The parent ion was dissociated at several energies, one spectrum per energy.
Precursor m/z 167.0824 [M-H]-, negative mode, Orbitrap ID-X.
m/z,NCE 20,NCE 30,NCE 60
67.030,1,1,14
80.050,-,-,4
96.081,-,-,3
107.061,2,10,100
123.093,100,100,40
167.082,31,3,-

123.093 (C7H11N2-) rules the low-energy spectrum, and 107.061 (C6H7N2-) rules the high-energy one.
- Fragment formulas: 123.093 C7H11N2-, 107.061 C6H7N2-, 67.030 C3H3N2-
- Which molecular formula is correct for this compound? C8H12N2O2
- SMILES: CC(C)(C)c1[nH]cnc1C(=O)O
